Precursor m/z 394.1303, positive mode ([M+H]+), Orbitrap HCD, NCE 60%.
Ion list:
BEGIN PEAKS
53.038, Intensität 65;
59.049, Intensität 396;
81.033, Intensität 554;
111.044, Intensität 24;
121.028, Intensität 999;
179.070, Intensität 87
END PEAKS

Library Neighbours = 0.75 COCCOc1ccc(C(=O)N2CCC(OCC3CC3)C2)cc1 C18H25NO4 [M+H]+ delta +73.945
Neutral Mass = 393.1246
Candidate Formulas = C11H24FN3O9S (+3.3 ppm), C10H17ClF5N9 (+3.7 ppm), C19H23NO6S (-4.0 ppm); 70 CHNOPSFCl formulas within 5 ppm
Formula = C19H23NO6S
Smiles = COCCOc1ccc(C(=O)N2CCC(S(=O)(=O)Cc3ccco3)C2)cc1
